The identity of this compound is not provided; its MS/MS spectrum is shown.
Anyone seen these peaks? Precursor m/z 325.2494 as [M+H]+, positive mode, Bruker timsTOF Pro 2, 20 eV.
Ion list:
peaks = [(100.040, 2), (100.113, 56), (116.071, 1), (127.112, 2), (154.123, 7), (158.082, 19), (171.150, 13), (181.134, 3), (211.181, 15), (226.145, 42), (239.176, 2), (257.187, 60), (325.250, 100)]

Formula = C18H32N2O3
Smiles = C(=O)(CCNC(=O)C(CC)OC1CCCC1)N1CCCCCC1
Name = N-[3-(azepan-1-yl)-3-oxopropyl]-2-(cyclopentyloxy)butanamide
